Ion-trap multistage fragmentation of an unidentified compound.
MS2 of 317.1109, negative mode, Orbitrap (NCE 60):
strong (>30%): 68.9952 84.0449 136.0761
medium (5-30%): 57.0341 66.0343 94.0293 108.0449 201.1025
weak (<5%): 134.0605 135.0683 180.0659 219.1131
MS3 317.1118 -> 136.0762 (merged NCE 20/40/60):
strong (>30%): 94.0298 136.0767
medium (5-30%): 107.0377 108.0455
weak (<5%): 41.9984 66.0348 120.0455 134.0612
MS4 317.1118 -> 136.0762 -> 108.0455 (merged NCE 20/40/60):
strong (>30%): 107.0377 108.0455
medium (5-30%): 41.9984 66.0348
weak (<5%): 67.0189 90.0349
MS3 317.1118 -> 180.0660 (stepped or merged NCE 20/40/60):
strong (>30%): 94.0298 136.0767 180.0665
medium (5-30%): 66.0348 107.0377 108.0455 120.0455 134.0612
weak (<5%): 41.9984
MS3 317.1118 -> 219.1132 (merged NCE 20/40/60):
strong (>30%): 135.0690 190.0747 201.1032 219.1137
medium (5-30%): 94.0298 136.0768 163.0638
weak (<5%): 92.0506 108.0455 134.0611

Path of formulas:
C14H16F3N2O3- -(C6H6F3NO2)-> C8H10NO- -(C2H4)-> C6H6NO-
C14H16F3N2O3- -(C2HF3O)-> C12H15N2O2-
The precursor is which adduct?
[M-H]-
What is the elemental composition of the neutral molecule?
C14H17F3N2O3
Elucidated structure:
CC(C)c1ccc(C(=O)N2CCOC(C(F)(F)F)C2)c(=O)[nH]1
